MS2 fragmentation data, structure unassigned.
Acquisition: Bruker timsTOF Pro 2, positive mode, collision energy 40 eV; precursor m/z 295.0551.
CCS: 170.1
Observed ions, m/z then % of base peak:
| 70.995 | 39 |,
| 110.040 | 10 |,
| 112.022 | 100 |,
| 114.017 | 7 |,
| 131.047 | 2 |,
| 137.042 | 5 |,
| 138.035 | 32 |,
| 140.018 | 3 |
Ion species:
[M+H]+
Composition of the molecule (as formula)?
C13H11FN2O3S
What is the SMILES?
c1(C)nc(CC(=O)Nc2ccc(C(=O)O)c(F)c2)cs1
Can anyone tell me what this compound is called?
2-fluoro-4-[2-(2-methyl-1,3-thiazol-4-yl)acetamido]benzoic acid
